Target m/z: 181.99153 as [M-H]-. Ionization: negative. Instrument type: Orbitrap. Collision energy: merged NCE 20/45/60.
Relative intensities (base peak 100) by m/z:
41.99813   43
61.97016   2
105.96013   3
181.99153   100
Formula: C7H5NO3S
Precursor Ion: C7H4NO3S-
Fragments: 41.99813 CNO-
Name: saccharin
Smiles: O=C1NS(=O)(=O)c2ccccc21
